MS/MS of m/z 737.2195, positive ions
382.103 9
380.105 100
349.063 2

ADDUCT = [2M+Na]+
FORMULA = C18H19N3O3S
INSTRUMENT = Bruker timsTOF Pro 2
COLLISION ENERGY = stepped 20/40/60 eV
CCS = 260.6
